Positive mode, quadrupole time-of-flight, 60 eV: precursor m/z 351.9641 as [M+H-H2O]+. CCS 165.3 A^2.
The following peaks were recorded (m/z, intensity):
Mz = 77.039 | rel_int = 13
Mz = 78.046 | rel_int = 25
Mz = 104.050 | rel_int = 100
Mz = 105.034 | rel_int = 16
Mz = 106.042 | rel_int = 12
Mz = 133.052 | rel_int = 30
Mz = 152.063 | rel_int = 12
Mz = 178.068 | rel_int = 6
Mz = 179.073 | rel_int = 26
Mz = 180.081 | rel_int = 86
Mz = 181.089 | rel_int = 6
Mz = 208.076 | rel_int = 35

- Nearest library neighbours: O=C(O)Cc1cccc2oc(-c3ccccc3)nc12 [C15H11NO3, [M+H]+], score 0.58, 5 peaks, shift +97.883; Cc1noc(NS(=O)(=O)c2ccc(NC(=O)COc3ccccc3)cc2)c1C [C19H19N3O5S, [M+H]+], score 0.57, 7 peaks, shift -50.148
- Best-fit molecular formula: C14H12BrNO4S
- Peak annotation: 133.052 C8H7NO+, 105.034 C7H5O+, 104.050 C7H6N+, 78.046 C6H6+, 77.039 C6H5+
- Predicted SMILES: Cc1ccc(NS(=O)(=O)c2ccccc2Br)c(C(=O)O)c1
- Name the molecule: 2-(2-bromobenzenesulfonamido)-5-methylbenzoic acid
